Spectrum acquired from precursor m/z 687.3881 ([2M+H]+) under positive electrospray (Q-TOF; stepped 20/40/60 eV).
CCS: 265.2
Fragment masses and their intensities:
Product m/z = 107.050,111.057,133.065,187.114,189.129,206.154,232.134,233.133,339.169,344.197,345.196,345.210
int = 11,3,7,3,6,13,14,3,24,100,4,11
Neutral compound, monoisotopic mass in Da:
343.1896
Formula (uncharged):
C19H25N3O3
Any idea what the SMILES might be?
Cc1cc(CNC(=O)N2CCC(CCc3ccc(O)cc3)CC2)on1
